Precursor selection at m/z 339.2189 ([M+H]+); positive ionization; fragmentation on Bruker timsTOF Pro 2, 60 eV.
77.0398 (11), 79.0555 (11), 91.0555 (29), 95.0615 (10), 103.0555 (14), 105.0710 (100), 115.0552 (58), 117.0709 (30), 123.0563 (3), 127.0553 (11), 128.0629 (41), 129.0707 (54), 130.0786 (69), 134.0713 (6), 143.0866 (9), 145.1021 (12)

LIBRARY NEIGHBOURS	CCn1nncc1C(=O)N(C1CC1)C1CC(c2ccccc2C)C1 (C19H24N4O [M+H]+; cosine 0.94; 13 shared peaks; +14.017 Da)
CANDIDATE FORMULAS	C17H35FOS2 (+0.9 ppm), C20H26N4O (+2.8 ppm), C19H30O5 (+6.8 ppm), C17H36ClO2P (-7.5 ppm); 24 CHNOPSFCl formulas within 10 ppm
FORMULA	C20H26N4O
SMILES	Cc1ccccc1C1CC(NC2CCC(=O)NC2c2ccnn2C)C1
